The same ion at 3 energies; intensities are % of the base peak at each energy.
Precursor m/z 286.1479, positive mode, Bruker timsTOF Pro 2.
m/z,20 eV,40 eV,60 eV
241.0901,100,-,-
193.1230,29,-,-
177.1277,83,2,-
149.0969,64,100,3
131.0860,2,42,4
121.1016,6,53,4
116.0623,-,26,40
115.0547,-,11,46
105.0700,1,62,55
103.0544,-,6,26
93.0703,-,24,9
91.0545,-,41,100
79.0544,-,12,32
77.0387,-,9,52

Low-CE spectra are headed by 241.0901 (C12H17O3S+); high-CE spectra are headed by 91.0545 (C7H7+).
Q: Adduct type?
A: [M+H]+
Q: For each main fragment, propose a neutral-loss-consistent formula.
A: 241.0901 C12H17O3S+; 177.1277 C12H17O+; 149.0969 C10H13O+; 131.0860 C10H11+; 121.1016 C9H13+; 116.0623 C9H8+; 115.0547 C9H7+; 105.0700 C8H9+
Q: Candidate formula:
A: C14H23NO3S
Q: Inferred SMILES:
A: CCOc1cc(C)c(S(=O)(=O)N(C)C)cc1C(C)C
